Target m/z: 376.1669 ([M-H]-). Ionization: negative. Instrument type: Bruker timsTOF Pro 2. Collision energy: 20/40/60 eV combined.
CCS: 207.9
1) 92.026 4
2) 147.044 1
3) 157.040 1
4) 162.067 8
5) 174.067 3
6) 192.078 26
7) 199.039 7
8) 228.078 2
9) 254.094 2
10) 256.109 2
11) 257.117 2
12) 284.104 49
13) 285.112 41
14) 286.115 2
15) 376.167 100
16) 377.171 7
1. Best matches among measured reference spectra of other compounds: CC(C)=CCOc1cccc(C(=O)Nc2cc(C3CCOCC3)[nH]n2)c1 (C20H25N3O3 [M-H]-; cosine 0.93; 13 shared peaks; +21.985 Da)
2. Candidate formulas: C22H23N3O3 (+0.6 ppm), C15H23N9OS (-1.2 ppm), C19H30ClF2NS (-3.7 ppm), C17H32ClN3S2 (+4.1 ppm), C12H24ClF4N7 (+6.3 ppm); 71 CHNOPSFCl formulas within 10 ppm
3. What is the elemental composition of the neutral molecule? C22H23N3O3
4. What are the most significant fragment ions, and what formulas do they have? 285.112 C15H15N3O3-, 284.104 C15H14N3O3-, 192.078 C9H10N3O2-, 162.067 C8H8N3O-, 92.026 C4H2N3-
5. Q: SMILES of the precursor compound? O=C(Nc1cc(C2CCOCC2)[nH]n1)c1cccc(OCc2ccccc2)c1
